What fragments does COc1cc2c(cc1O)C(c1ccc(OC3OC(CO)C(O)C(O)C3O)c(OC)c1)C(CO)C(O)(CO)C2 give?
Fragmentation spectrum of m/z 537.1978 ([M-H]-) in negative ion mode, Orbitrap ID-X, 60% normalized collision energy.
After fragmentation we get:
large [30-100%]: 257.0807 [C15H13O4-], 256.0728 [C15H12O4-], 241.0497, 203.0706 [C12H11O3-], 189.0549 [C11H9O3-].
